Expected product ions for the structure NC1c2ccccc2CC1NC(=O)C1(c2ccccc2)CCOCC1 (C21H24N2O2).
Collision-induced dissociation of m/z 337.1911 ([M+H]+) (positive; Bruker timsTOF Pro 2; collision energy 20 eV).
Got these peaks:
# mass	Relative intensity
91.0551	2
117.0703	3
131.0855	2
132.0815	8
143.0850	5
161.0965	100
320.1648	67
Collision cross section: 187.2
